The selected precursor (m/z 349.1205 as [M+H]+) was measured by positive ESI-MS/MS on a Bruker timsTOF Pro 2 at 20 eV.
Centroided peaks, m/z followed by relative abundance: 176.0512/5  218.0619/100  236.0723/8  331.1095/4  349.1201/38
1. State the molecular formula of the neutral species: C17H17FN2O5
2. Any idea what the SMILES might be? O=C(O)C1COCCN1C(=O)CCc1ncc(-c2ccc(F)cc2)o1
